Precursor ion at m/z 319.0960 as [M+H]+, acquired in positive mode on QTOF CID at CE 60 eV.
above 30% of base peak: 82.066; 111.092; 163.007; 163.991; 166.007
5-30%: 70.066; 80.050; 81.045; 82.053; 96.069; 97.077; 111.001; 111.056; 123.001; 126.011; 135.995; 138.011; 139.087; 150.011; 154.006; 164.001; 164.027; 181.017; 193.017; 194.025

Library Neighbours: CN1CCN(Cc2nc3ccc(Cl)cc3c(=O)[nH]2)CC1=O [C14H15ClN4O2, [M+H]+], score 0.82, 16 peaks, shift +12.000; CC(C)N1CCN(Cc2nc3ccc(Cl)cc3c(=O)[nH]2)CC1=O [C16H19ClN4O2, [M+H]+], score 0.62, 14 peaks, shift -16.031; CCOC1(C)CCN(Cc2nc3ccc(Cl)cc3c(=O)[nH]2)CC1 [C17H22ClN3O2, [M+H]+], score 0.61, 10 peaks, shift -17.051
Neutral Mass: 318.0884
Formula: C15H15ClN4O2
Fragments: 163.991 C8H3ClNO+; 163.007 C8H4ClN2+; 111.092 C6H11N2+; 97.077 C5H9N2+; 96.069 C5H8N2+; 82.066 C5H8N+; 82.053 C4H6N2+; 70.066 C4H8N+
Name: 6-chloro-2-({5-oxo-4,7-diazaspiro[2.5]octan-7-yl}methyl)-3,4-dihydroquinazolin-4-one
Smiles: O=C1CN(Cc2nc3ccc(Cl)cc3c(=O)[nH]2)CC2(CC2)N1
